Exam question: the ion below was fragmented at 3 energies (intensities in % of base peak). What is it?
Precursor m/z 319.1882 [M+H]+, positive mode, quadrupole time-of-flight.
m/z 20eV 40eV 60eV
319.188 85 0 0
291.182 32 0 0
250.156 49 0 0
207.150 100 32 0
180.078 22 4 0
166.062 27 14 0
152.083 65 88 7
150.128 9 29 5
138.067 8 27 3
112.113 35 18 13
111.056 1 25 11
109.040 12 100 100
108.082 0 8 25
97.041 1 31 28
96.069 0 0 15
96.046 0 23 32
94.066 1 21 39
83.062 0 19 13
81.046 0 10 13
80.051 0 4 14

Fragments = 112.113 C7H14N+; 109.040 C5H5N2O+; 108.082 C7H10N+; 97.041 C4H5N2O+; 96.046 C5H6NO+; 94.066 C6H8N+; 81.046 C4H5N2+; 80.051 C5H6N+
Formula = C15H22N6O2
Smiles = Cc1nnc(Cn2nnc(C(=O)N3CCC(C)CC3C)c2C)o1
